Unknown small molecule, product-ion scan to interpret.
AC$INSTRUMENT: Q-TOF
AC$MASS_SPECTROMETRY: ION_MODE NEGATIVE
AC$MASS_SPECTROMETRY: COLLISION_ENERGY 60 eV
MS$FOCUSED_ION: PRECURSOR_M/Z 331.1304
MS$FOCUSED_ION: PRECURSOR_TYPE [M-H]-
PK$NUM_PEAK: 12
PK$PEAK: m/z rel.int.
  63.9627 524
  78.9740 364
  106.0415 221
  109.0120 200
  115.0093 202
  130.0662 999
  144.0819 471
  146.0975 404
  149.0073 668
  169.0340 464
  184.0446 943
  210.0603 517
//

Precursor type [M-H]-; M(neutral) = 331.1304 + 1.0073 = 332.1377 Da.
Searched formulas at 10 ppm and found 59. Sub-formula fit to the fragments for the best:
C10H20N8O3S -0.7 ppm, 100%
C15H22F2N2O2S +2.0 ppm, 100%
C18H21FN2OS +5.5 ppm, 85%
C10H17FN8O4 +6.0 ppm, 85%
Peak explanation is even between C15H22F2N2O2S and C10H20N8O3S. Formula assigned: C15H22F2N2O2S (+2.0 ppm, RDBE 5).
Explained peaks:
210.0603 C10H12NO2S-, loss of C5H9F2N
184.0446 C8H10NO2S-, loss of C7H11F2N
169.0340 C8H9O2S-, loss of C7H12F2N2
78.9740 HNO2S-, loss of C15H20F2N
63.9627 O2S-, loss of C15H21F2N2
Proposed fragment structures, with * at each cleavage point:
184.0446 *NS(=O)(=O)c1ccccc1CC
169.0340 *S(=O)(=O)c1ccccc1CC
78.9740 *NS(*)(=O)=O
Compound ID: N-[1-(2,2-difluoroethyl)piperidin-4-yl]-2-ethylbenzene-1-sulfonamide; molecular formula C15H22F2N2O2S; SMILES CCc1ccccc1S(=O)(=O)NC1CCN(CC(F)F)CC1
